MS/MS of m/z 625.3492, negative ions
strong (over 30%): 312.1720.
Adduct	[2M-H]-
Neutral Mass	313.1790
Formula	C18H23N3O2
Instrument	Bruker timsTOF Pro 2
Collision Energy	20 eV
Ccs	245.4
